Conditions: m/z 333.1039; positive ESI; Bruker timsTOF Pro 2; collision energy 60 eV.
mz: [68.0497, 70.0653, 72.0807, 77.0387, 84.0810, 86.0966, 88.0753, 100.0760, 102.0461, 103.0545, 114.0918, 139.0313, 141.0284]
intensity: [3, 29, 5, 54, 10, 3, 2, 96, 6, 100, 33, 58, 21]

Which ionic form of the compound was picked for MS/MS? [M+H]+. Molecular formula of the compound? C14H21ClN2O3S. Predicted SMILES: Cc1cc(Cl)c(C)cc1S(=O)(=O)NCCN1CCOCC1.
